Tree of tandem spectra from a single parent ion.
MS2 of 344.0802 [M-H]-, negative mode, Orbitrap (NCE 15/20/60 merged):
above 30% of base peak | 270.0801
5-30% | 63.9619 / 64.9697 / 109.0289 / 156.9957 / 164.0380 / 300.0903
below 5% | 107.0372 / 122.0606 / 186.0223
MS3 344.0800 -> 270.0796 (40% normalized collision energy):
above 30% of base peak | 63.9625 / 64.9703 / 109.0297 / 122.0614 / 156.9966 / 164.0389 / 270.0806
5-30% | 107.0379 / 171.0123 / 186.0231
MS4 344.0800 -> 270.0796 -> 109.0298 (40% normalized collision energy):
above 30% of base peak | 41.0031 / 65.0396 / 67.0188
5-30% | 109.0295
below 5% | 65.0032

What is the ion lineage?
C14H18NO7S- -(C2H2O3)-> C12H16NO4S-
formula: C14H19NO7S
smiles: COc1cc(S(=O)(=O)NC2CCCOC2)cc(C(=O)O)c1OC
